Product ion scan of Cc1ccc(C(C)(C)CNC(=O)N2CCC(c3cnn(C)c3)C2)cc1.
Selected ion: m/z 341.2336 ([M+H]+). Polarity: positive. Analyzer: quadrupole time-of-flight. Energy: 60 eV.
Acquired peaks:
strong (>30%): 105.0705 95.0609 [C5H7N2+] 135.0924 [C8H11N2+] 123.0922 [C7H11N2+]
medium (5-30%): 94.0655 [C6H8N+] 77.0390 [C6H5+] 93.0576 [C6H7N+] 133.0765 [C8H9N2+] 108.0812 [C7H10N+] 79.0548 [C6H7+] 91.0545 [C7H7+] 103.0544 120.0694 [C7H8N2+] 119.0605 [C7H7N2+] 119.0865 [C9H11+]
weak (<5%): 83.0609 [C4H7N2+]
